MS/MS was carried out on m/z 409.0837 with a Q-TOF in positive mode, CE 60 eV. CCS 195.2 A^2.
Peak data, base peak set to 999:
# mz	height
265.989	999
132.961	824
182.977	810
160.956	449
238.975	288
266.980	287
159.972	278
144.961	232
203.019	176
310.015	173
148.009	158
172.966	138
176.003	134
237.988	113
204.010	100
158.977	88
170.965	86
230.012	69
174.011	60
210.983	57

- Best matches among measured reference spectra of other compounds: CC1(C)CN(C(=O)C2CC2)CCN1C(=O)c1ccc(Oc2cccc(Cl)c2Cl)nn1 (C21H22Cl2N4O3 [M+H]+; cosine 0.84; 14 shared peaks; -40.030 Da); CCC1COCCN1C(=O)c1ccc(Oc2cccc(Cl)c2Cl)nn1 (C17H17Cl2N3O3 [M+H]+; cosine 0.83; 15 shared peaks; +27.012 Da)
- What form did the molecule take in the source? [M+H]+
- How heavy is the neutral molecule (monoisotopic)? 408.0756
- Formula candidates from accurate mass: C18H18Cl2N4O3 (+2.0 ppm), C16H14ClFN6O4 (+3.7 ppm), C19H10F2N6O3 (-4.5 ppm), C12H21N6O4PS2 (-9.6 ppm); 248 CHNOPSFCl formulas within 10 ppm
- Elemental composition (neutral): C18H18Cl2N4O3
- Ion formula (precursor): C18H19Cl2N4O3+
- Top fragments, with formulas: 310.015 C13H10Cl2N3O2+, 265.989 C11H6Cl2N3O+, 160.956 C6H3Cl2O+, 144.961 C6H3Cl2+, 132.961 C5H3Cl2+
- Rings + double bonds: 11
- 2D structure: CCCC1C(=O)NCCN1C(=O)c1ccc(Oc2cccc(Cl)c2Cl)nn1
- Common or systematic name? 4-[6-(2,3-dichlorophenoxy)pyridazine-3-carbonyl]-3-propylpiperazin-2-one
